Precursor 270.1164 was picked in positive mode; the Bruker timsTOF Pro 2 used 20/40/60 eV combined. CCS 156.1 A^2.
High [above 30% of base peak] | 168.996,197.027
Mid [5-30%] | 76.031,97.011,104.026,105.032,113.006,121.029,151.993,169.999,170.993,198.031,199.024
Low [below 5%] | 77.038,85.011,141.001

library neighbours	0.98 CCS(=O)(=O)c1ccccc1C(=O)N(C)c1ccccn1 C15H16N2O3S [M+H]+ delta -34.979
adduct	[M+H]+
candidate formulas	C13H19NO3S (+2.1 ppm), C7H20N5O2PS (+5.9 ppm), C10H17F2NO5 (+6.1 ppm); 15 CHNOPSFCl formulas within 10 ppm
formula	C13H19NO3S
fragments	197.027 C9H9O3S+, 168.996 C7H5O3S+, 104.026 C7H4O+
rdbe	5
name	N-(butan-2-yl)-2-(ethanesulfonyl)benzamide
smiles	c1ccc(C(=O)NC(C)CC)c(S(=O)(=O)CC)c1
